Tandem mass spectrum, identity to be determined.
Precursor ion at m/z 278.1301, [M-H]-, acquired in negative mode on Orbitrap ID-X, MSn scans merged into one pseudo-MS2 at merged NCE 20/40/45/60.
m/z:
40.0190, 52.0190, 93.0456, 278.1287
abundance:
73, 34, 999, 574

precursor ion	C17H16N3O-
fragments	93.0456 C5H5N2-, 52.0190 C3H2N-
formula	C17H17N3O
rdbe	11
smiles	Cn1cc(C(=O)C2CCc3nc[nH]c3C2)c2ccccc21
name	Ramosetron
